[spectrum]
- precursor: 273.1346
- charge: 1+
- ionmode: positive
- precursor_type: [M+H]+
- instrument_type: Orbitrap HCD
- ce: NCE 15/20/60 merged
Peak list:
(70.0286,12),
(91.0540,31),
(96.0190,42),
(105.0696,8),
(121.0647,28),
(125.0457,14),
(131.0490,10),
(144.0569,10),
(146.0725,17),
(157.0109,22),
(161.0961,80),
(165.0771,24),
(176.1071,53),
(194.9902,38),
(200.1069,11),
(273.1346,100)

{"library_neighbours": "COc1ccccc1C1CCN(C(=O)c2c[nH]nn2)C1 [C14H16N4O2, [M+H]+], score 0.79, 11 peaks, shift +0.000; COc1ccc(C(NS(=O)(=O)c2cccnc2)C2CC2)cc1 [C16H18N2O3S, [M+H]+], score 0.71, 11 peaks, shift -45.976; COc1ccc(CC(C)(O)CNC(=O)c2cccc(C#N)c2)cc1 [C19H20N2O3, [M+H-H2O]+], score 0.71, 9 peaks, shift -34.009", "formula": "C14H16N4O2", "fragments": "176.1071 C11H14NO+; 161.0961 C11H13O+; 121.0647 C8H9O+; 96.0190 C3H2N3O+; 91.0540 C7H7+", "smiles": "COc1ccc(C2CCN(C(=O)c3cn[nH]n3)C2)cc1"}
